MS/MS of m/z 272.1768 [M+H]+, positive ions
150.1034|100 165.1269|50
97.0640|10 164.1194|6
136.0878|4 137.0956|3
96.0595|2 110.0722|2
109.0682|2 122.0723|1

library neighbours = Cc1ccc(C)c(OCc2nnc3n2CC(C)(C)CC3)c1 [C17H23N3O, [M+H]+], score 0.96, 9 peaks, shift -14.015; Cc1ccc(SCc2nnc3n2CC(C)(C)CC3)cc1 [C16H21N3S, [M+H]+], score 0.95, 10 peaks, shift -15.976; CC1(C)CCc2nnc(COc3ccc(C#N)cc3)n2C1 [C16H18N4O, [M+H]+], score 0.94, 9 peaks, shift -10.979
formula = C16H21N3O
fragments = 164.1194 C9H14N3+, 150.1034 C8H12N3+, 136.0878 C7H10N3+
smiles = c1(COc2cccc(C)c2)nnc2n1CC(C)(C)CC2
instrument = Bruker timsTOF Pro 2
collision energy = 40 eV
